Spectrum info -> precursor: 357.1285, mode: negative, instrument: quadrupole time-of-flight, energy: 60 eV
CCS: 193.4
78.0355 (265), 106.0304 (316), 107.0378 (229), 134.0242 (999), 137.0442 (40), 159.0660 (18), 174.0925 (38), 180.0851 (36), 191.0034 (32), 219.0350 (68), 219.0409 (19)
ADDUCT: [M-H]-
CANDIDATE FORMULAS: C19H22N2O3S (+1.9 ppm), C10H19N10O3P (-6.0 ppm), C15H24ClN4O2P (+9.0 ppm); 92 CHNOPSFCl formulas within 10 ppm
FORMULA: C19H22N2O3S
SMILES: C1CCc2scc(C(=O)N(C)CC(=O)Nc3ccc(OC)cc3)c2C1
